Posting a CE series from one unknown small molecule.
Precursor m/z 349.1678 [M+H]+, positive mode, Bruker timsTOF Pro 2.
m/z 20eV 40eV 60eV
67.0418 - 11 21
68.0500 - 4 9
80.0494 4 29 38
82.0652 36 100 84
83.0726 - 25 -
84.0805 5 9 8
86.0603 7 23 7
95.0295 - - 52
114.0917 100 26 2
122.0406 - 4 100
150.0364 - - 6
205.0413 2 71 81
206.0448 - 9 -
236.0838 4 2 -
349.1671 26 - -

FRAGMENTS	205.0413 C10H6FN2O2+; 114.0917 C6H12NO+; 95.0295 C6H4F+; 86.0603 C4H8NO+; 83.0726 C5H9N+; 82.0652 C5H8N+; 80.0494 C5H6N+; 67.0418 C4H5N+
FORMULA	C17H21FN4O3
SMILES	CON1CCC(N(C)C(=O)c2nn(-c3ccc(F)cc3)cc2O)CC1
